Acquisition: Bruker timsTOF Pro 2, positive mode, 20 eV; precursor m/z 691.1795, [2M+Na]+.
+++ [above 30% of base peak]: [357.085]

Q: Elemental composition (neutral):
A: C19H14N2O4
Q: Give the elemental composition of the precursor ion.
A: C38H28N4NaO8+
